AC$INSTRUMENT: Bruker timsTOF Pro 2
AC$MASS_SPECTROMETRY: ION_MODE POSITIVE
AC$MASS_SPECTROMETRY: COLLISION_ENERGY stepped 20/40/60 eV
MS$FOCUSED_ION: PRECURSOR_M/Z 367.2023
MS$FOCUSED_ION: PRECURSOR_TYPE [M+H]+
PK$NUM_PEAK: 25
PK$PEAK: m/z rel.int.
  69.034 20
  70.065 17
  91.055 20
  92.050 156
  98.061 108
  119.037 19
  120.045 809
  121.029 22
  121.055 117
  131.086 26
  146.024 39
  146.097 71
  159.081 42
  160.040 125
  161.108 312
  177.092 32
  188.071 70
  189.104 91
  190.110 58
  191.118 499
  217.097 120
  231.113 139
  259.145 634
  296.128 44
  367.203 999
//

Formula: C22H26N2O3
Groups: amide; benzene ring; pyrrolidine
Smiles: C1CCN(C(=O)c2ccc(NC(=O)CCCOc3ccc(C)cc3)cc2)C1
